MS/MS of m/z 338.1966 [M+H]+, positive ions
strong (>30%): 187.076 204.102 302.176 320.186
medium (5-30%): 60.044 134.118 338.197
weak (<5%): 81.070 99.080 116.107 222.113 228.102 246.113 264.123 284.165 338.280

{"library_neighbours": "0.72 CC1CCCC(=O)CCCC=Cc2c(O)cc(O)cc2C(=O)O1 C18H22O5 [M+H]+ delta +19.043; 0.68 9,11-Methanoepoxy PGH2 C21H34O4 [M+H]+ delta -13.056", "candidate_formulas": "C11H27N7O3S (-0.8 ppm), C14H23F4N5 (+1.1 ppm), C18H27NO5 (+1.2 ppm), C11H25ClFN9 (-3.6 ppm); 12 CHNOPSFCl formulas within 5 ppm", "formula": "C18H27NO5", "precursor_ion": "C18H28NO5+", "fragments": "320.186 C18H26NO4+, 302.176 C18H24NO3+, 228.102 C14H14NO2+, 204.102 C12H14NO2+, 187.076 C12H11O2+, 134.118 C6H16NO2+, 81.070 C6H9+, 60.044 C2H6NO+", "class": "Benzenoids > Benzene and substituted derivatives", "groups": "amide, ketone, alcohol, benzene ring", "smiles": "c1ccccc1CC(=O)CC(O)CC(=O)NC(CO)CC(C)(C)O", "instrument": "Orbitrap ID-X", "collision_energy": "15% (normalized)"}
